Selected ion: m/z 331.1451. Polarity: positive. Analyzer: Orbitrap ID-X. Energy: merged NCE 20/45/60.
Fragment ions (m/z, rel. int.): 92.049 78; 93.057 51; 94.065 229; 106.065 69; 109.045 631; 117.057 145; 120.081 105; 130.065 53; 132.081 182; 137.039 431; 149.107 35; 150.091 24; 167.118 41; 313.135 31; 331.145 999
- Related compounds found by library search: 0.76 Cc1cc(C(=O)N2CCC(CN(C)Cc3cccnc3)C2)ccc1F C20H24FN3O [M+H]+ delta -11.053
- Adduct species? [M+H]+
- Possible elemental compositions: C18H19FN2O3 (-0.4 ppm), C14H18N8S (+0.9 ppm), C14H23F4O2P (+2.0 ppm), C14H28Cl2O4 (+4.1 ppm), C11H16F2N8O2 (+4.2 ppm); 30 CHNOPSFCl formulas within 5 ppm
- Which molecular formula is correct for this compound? C18H19FN2O3
- m/z 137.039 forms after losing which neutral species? C10H14N2O2
- Structure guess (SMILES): N(CC(CO)Cc1cccnc1)C(=O)C1Cc2cc(F)ccc2O1
